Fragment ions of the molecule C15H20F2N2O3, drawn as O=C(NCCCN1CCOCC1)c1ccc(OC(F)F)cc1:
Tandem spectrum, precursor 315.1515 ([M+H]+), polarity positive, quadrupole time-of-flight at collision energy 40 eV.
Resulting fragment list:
mz = np.array([121.0287, 171.0259, 228.0837])
y = np.array([7, 100, 21])
Ion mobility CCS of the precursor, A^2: 173.1
